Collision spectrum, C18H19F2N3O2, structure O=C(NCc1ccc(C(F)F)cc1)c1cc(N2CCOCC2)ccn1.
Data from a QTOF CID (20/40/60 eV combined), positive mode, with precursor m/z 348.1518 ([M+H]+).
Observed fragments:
mz,intensity,formula
348.152,100,C18H20F2N3O2+
330.140,2,C18H18F2N3O+
163.087,47,C9H11N2O+
141.051,69,C8H7F2+
135.092,3,C8H11N2+
121.045,3,C8H6F+
119.061,2,C7H7N2+
101.039,3,C8H5+
92.050,4,
91.054,29,C7H7+
